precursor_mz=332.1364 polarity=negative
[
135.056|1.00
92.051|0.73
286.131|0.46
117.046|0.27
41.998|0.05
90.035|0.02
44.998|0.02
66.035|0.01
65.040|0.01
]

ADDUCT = [M+HCOO]-
NEUTRAL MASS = 287.1382
FORMULA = C14H17N5O2
FRAGMENTS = 286.131 C14H16N5O2-, 135.056 C7H7N2O-, 117.046 C7H5N2-, 92.051 C6H6N-, 41.998 CNO-
NEUTRAL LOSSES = CH2O2 (formic acid from the adduct) to 286.131
DIAGNOSTIC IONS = 41.998 = cyanate
SMILES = Cc1cc(CNC(=O)Nc2ccc(C(N)=O)cc2)n(C)n1
INSTRUMENT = Orbitrap ID-X, MSn scans merged into one pseudo-MS2
COLLISION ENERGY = stepped or merged NCE 15/20/40/60
